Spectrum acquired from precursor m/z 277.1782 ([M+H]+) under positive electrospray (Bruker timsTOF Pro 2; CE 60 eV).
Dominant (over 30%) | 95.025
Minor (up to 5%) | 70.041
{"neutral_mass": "276.1699", "candidate_formulas": "C10H21FN6O2 (-0.3 ppm), C11H25N4O2P (-2.1 ppm), C13H20N6O (+3.9 ppm), C12H24N2O5 (+8.7 ppm); 12 CHNOPSFCl formulas within 10 ppm", "formula": "C13H20N6O", "fragments": "95.025 C4H3N2O+", "smiles": "CCC(CC)n1ccc(C(=O)N(C)Cc2nnc[nH]2)n1"}
